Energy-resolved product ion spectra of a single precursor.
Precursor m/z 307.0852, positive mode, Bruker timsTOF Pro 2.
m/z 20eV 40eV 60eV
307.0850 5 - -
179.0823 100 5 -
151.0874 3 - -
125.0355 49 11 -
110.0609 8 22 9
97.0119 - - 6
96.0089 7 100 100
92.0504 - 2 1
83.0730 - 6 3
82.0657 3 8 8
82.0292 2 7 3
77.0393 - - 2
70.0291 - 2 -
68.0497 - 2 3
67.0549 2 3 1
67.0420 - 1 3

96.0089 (C4H2NO2+) becomes the base peak at high energy, while 179.0823 (C9H11N2O2+) holds that role at low energy.
{"adduct": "[M+H]+", "fragments": "179.0823 C9H11N2O2+, 110.0609 C6H8NO+, 96.0089 C4H2NO2+", "formula": "C15H15ClN2O3", "smiles": "O=C(c1ccon1)N1CCC(Oc2ccccc2Cl)CC1", "name": "4-(2-chlorophenoxy)-1-(1,2-oxazole-3-carbonyl)piperidine"}
